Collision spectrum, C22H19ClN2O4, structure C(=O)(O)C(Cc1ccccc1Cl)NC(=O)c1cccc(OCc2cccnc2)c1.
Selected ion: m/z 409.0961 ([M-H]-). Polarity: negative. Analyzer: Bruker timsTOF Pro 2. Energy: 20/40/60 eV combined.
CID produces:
121.0653 146
125.0160 237
181.0058 174
241.1188 204
365.1048 198
409.0950 999
CCS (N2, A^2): 204.2
